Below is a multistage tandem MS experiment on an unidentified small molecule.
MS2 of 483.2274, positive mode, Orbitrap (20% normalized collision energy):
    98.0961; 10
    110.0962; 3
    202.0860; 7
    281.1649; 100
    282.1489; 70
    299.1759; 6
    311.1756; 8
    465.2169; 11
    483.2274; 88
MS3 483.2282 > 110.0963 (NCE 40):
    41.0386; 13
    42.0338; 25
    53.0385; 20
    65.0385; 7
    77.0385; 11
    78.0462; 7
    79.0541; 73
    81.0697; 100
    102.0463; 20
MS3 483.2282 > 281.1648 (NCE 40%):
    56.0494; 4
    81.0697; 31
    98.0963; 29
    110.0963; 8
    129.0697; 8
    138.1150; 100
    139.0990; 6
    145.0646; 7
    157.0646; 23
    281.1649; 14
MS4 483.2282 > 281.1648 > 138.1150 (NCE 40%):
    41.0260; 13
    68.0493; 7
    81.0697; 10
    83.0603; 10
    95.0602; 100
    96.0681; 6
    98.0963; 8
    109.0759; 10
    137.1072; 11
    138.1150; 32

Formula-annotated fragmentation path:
C30H31N2O4+ -(C23H19NO4)-> C7H12N+
C30H31N2O4+ -(C12H10O3)-> C18H21N2O+ -(C10H7O)-> C8H14N2+
Adduct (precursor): [M+H]+. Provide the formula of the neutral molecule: C30H30N2O4. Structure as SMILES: O=C(COc1ccc2ccccc2c1)NC1CCCCC1NC(=O)COc1ccc2ccccc2c1.
